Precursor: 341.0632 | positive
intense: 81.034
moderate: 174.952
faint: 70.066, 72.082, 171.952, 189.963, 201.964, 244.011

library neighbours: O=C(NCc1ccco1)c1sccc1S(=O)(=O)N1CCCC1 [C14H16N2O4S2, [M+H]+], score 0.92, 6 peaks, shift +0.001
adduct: [M+H]+
formula: C14H16N2O4S2
fragments: 201.964 C6H4NO3S2+; 174.952 C5H3O3S2+; 81.034 C5H5O+
diagnostic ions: 70.066 = pyrrolinium (proline/pyrrolidine immonium)
smiles: O=C(NCc1ccoc1)c1sccc1S(=O)(=O)N1CCCC1
instrument: Bruker timsTOF Pro 2
collision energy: 40 eV
ccs: 173.4
